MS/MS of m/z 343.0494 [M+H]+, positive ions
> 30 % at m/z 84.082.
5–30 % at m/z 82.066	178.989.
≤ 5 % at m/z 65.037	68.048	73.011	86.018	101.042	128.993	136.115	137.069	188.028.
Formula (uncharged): C12H14ClF3N2O2S
Signature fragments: 84.082 = tetrahydropyridinium (piperidine type)
Inferred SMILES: O=S(=O)(NC1CCNCC1)c1ccc(Cl)c(C(F)(F)F)c1
Identify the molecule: 4-chloro-N-(piperidin-4-yl)-3-(trifluoromethyl)benzene-1-sulfonamide
Instrument: Bruker timsTOF Pro 2
Which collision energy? 60 eV
Collision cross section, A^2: 174.3
